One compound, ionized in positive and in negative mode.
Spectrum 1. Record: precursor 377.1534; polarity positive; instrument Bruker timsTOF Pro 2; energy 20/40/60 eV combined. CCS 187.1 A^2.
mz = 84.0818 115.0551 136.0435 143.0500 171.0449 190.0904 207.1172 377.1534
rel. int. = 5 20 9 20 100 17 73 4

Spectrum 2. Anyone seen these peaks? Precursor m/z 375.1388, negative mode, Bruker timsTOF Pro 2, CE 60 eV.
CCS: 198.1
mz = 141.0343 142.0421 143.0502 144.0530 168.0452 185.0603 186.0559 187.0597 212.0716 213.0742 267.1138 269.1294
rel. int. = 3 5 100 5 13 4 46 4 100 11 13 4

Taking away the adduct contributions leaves 376.1461 from 377.1534 as [M+H]+; 376.1461 from 375.1388 as [M-H]-.
FORMULA	C19H24N2O4S
FRAGMENTS	from the [M-H]- precursor, 267.1138 C16H15N2O2-; 212.0716 C13H10NO2-; 186.0559 C11H8NO2-; 168.0452 C11H6NO-; 143.0502 C10H7O-
SMILES	CCCS(=O)(=O)N1CCC(NC(=O)c2ccc3ccccc3c2O)CC1
